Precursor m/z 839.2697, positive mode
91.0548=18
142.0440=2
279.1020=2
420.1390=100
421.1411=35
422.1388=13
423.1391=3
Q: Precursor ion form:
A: [2M+H]+
Q: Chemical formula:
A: C23H21N3O3S
Q: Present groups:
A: phenol; thioether; benzene ring
Q: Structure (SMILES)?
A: c1ccc(Cn2c(SCc3cc(=O)oc4c(C)c(O)ccc34)nnc2C2CC2)cc1
Q: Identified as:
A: 4-{[(4-benzyl-5-cyclopropyl-4H-1,2,4-triazol-3-yl)sulfanyl]methyl}-7-hydroxy-8-methyl-2H-chromen-2-one
Q: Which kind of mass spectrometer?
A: Bruker timsTOF Pro 2
Q: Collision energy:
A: stepped 20/40/60 eV
Q: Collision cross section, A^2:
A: 279.6
